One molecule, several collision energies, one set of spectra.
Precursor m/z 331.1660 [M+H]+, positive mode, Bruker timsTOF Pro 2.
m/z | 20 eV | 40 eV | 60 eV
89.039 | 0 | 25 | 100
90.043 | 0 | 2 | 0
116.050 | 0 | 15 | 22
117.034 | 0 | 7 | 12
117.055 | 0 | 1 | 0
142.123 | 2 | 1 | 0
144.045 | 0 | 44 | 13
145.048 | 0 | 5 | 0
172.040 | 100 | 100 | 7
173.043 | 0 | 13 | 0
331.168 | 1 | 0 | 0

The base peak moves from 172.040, C10H6NO2+, at the lowest energy to 89.039, C7H5+, at the highest.
Question: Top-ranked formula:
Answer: C18H22N2O4
Question: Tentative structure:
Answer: CC(C)CC(CNC(=O)c1cccc(-c2cnco2)c1)CC(=O)O
